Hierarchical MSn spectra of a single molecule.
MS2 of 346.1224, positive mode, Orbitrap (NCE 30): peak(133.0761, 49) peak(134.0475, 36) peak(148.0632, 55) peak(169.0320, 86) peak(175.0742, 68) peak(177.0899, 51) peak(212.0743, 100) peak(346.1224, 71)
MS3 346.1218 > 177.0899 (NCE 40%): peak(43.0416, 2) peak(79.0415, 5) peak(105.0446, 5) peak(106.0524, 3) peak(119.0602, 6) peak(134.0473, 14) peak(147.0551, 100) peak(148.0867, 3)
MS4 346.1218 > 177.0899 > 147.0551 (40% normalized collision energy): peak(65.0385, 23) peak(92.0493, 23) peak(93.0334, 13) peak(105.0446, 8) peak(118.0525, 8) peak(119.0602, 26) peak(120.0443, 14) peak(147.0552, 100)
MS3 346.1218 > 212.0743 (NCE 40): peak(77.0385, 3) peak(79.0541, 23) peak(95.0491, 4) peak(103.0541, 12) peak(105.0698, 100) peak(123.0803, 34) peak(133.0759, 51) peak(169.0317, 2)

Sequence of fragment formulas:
C17H20N3O3S+ -(C7H6N2O)-> C10H14NO2S+
ADDUCT: [M+H]+
FORMULA: C17H19N3O3S
SMILES: Cc1ccc(S(=O)(=O)NCCn2cc(-c3ccco3)cn2)cc1C
